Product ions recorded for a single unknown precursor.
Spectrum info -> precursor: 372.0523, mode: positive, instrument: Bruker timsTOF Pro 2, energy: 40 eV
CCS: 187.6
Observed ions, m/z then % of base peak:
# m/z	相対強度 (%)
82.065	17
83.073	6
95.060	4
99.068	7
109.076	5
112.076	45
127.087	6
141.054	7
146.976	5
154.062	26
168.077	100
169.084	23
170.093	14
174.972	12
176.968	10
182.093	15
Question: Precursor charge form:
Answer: [M+H]+
Question: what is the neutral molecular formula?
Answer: C15H15Cl2N3O4
Question: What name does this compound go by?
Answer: 5-{1-[2-(2,4-dichlorophenoxy)acetyl]piperidin-4-yl}-2,3-dihydro-1,3,4-oxadiazol-2-one
Question: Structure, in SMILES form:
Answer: O=C(COc1ccc(Cl)cc1Cl)N1CCC(c2n[nH]c(=O)o2)CC1
